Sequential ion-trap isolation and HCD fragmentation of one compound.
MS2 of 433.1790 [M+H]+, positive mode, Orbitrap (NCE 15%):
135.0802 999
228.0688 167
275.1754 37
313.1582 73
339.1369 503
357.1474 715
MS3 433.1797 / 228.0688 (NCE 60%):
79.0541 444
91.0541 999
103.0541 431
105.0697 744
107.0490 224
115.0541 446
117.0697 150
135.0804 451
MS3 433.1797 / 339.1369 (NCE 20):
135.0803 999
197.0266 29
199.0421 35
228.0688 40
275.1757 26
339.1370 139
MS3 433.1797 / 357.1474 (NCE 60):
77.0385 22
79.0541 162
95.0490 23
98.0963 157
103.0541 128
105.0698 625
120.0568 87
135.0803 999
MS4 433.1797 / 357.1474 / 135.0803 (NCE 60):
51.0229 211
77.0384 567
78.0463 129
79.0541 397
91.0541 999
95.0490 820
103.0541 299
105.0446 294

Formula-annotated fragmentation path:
C22H29N2O5S+, minus C12H15NO2 gives C10H14NO3S+
C22H29N2O5S+, minus C6H6O gives C16H23N2O4S+
C22H29N2O5S+, minus C6H4 gives C16H25N2O5S+, minus C7H14N2O4S gives C9H11O+
Question: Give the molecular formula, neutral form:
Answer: C22H28N2O5S
Question: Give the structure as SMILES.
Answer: c1(OC)ccc(CCS(=O)(=O)NCC2CCN(C(=O)Oc3ccccc3)CC2)cc1
